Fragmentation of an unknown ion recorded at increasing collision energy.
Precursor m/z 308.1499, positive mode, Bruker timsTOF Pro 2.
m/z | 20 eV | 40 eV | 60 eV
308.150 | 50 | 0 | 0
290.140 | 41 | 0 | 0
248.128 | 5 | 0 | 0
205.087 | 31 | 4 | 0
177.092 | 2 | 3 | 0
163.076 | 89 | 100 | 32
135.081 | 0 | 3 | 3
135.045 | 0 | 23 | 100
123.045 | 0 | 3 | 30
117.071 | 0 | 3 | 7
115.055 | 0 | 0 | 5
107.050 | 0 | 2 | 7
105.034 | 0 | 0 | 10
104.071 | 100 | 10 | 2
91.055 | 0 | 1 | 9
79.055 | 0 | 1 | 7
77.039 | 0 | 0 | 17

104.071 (C4H10NO2+) is most intense at low collision energy but is overtaken by 135.045 (C8H7O2+) at high collision energy.
What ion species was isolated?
[M+H]+
Assign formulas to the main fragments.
290.140 C16H20NO4+; 205.087 C12H13O3+; 163.076 C10H11O2+; 135.045 C8H7O2+; 123.045 C7H7O2+; 105.034 C7H5O+; 104.071 C4H10NO2+; 77.039 C6H5+
MolecularFormula:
C16H21NO5
Connectivity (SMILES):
CN(CCC(=O)O)C(=O)CCc1ccc2c(c1)OCCCO2
